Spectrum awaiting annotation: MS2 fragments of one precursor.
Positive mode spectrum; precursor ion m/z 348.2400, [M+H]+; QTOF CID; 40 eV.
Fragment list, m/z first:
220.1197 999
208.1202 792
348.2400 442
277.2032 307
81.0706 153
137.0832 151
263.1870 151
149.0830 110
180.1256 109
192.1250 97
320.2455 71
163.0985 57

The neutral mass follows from [M+H]+ as 348.2400 - 1.0073 = 347.2327 Da.
Of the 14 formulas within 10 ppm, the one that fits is C18H29N5O2 (+1.7 ppm, RDBE 7).
Sub-formulas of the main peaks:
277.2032 C15H25N4O+, loss of C3H5NO
263.1870 C14H23N4O+, loss of C4H7NO
220.1197 C10H14N5O+, loss of C8H16O
208.1202 C9H14N5O+, loss of C9H16O
192.1250 C9H14N5+, loss of C9H16O2
180.1256 C8H14N5+, loss of C10H16O2
149.0830 C7H9N4+, loss of C11H21NO2
137.0832 C6H9N4+, loss of C12H21NO2
81.0706 C6H9+, loss of C12H21N5O2
Confirmed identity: 1-methyl-4-[6-({[2-(propan-2-yl)oxan-3-yl]methyl}amino)pyrimidin-4-yl]piperazin-2-one, C18H29N5O2, CC(C)C1OCCCC1CNc1cc(N2CCN(C)C(=O)C2)ncn1
